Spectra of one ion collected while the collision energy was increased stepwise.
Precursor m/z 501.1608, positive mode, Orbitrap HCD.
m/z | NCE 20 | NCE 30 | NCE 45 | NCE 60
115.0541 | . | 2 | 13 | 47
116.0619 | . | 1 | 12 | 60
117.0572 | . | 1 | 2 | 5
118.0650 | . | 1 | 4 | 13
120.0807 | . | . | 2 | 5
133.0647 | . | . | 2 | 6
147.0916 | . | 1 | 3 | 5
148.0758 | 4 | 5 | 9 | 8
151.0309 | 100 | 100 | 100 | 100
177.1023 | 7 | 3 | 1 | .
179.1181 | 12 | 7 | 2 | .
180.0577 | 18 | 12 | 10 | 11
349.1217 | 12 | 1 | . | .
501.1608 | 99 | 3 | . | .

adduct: [M+H]+
formula: C26H29ClN2O4S
smiles: COc1ccc(S(=O)(=O)N(CCO)c2ccccc2CN(C)CC=Cc2ccc(Cl)cc2)cc1
name: kn-93
